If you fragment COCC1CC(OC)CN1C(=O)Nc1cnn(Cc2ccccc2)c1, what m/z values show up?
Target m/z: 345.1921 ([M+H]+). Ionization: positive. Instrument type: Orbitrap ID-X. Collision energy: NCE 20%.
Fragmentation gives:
tall	345.1910 [C18H25N4O3+] 172.0963 [C8H14NO3+] 146.1171 [C7H16NO2+] 114.0909 [C6H12NO+]
medium	313.1652 [C17H21N4O2+] 200.0821 [C11H10N3O+] 144.1014 [C7H14NO2+] 91.0539 [C7H7+]
